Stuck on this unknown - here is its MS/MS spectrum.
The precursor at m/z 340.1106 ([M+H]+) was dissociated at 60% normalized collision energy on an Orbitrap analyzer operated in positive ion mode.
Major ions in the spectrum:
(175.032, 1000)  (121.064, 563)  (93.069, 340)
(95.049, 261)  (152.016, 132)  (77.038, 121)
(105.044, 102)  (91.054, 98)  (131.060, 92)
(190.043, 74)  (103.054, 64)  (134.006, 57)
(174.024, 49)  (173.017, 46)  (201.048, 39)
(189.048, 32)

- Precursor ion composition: C18H18N3O2S+
- Which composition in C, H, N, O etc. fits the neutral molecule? C18H17N3O2S
- What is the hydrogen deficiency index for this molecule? 12
- Substructures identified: amide, benzene ring, thiophene
- SMILES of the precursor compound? CC(Oc1ccccc1)C(=O)NCc1nccnc1-c1ccsc1
